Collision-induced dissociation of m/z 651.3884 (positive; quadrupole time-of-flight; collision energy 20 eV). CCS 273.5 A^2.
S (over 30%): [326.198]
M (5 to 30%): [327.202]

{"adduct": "[2M+H]+", "formula": "C18H23N5O"}
